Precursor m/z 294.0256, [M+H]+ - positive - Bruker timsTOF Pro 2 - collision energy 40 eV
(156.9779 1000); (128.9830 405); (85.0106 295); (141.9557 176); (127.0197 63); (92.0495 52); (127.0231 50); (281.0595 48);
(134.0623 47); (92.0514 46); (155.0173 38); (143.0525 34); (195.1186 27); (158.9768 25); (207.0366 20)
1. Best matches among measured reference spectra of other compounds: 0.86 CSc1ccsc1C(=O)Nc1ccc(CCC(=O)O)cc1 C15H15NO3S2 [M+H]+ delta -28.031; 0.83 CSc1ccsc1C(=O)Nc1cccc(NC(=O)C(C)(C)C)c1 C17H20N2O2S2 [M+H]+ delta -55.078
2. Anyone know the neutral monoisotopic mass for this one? 293.0180
3. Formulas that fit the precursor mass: C6H13Cl2N3O6 (+0.6 ppm), C13H11NO3S2 (+1.0 ppm), C15H10Cl2FN (+3.0 ppm), C10H4FN5O5 (-4.5 ppm), C12H6F2N3O2P (+6.0 ppm); 53 CHNOPSFCl formulas within 10 ppm
4. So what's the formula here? C13H11NO3S2
5. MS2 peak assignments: 156.9779 C6H5OS2+; 141.9557 C5H2OS2+; 128.9830 C5H5S2+; 92.0495 C6H6N+; 85.0106 C4H5S+
6. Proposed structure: CSc1ccsc1C(=O)Nc1ccc(C(=O)O)cc1
